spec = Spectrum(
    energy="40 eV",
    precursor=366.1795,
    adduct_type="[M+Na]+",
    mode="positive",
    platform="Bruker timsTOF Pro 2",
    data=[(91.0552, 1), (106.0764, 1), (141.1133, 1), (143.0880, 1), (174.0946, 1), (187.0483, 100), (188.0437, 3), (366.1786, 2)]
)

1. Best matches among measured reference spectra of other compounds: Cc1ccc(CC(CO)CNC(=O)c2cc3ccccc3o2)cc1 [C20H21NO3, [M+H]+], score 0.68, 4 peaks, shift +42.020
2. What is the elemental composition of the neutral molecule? C19H25N3O3
3. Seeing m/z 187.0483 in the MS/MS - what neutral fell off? C11H17NO
4. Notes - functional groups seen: urea, pyridine, piperidine, furan
5. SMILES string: Cc1ccc(C2CC(C)CCN2C(=O)Nc2c(C)ccn(C)c2=O)o1
